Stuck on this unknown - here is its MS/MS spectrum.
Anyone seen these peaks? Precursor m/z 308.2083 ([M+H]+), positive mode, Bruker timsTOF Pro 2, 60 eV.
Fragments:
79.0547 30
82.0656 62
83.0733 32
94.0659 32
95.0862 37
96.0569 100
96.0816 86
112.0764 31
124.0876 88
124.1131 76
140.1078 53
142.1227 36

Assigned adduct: [M+H]+. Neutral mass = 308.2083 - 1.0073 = 307.2010 Da.
Against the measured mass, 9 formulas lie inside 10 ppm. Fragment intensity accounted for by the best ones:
C15H25N5O2 +0.6 ppm, 100%
C13H24F3N5 +8.6 ppm, 87%
C15H30FNO2S +9.4 ppm, 91%
Record: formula C15H25N5O2; mass accuracy +0.6 ppm; RDBE 6; chosen by fragment support.
Assigned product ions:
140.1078 C8H14NO+, loss of C7H12N4O
124.1131 C8H14N+, loss of C7H12N4O2
124.0876 C6H10N3+, loss of C9H16N2O2
96.0816 C6H10N+, loss of C9H16N4O2
96.0569 C4H6N3+, loss of C11H20N2O2
95.0862 C7H11+, loss of C8H15N5O2
82.0656 C5H8N+, loss of C10H18N4O2
Q: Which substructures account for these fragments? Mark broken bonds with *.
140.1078 *N1CCCC1C1CCCO1
124.0876 *Cc1nn(CC)nc1C
Name: N-[(2-ethyl-5-methyl-2H-1,2,3-triazol-4-yl)methyl]-2-(oxolan-2-yl)pyrrolidine-1-carboxamide; Formula: C15H25N5O2; SMILES: CCn1nc(C)c(CNC(=O)N2CCCC2C2CCCO2)n1
